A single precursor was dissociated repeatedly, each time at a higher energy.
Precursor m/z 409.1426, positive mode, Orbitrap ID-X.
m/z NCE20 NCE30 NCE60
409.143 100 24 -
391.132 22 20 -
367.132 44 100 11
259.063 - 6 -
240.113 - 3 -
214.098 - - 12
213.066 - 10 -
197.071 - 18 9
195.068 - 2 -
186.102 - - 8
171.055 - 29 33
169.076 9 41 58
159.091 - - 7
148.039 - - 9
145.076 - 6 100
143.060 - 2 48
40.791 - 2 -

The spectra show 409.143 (C22H22ClN4O2+) as the strongest signal at low energy, with 145.076 (C9H9N2+) taking its place at high energy.
Adduct: [M+H]+
Formula: C22H21ClN4O2
Name: N-{4-[4-(2-CHLOROPHENYL)PIPERAZINE-1-CARBONYL]QUINOLIN-8-YL}ACETAMIDE
Smiles: CC(=O)Nc1cccc2c(C(=O)N3CCN(c4ccccc4Cl)CC3)ccnc12
